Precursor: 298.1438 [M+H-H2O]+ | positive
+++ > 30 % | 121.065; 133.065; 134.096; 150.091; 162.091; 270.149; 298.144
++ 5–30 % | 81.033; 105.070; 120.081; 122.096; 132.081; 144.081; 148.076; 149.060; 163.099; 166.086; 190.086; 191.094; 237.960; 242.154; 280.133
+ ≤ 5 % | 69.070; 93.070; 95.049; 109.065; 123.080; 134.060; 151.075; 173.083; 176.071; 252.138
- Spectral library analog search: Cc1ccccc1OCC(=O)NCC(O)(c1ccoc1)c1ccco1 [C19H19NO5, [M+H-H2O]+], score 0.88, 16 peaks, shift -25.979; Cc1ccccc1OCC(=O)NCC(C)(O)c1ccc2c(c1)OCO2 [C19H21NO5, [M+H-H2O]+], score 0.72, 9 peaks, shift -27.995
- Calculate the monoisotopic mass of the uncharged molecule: 315.1471
- Neutral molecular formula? C18H21NO4
- In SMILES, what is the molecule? Cc1ccccc1OCC(=O)NCC(O)(c1ccco1)C1CC1
- Instrument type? Orbitrap ID-X
- Which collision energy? NCE 15%
